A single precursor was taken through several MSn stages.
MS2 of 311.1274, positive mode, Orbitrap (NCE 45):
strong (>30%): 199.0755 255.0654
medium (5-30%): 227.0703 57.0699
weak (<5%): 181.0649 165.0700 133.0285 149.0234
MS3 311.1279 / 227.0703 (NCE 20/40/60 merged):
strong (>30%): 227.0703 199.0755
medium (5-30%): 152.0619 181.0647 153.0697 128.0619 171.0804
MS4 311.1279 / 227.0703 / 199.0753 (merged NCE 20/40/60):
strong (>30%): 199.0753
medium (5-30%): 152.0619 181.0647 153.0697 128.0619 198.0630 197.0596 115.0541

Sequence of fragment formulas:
C19H19O4+, minus C5H8O gives C14H11O3+, minus CO gives C13H11O2+
Question: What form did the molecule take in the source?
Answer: [M+H]+
Question: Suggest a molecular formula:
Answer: C19H18O4
Question: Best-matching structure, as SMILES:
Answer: c1(=O)oc2cc(O)ccc2cc1-c1ccc(OCCCC)cc1
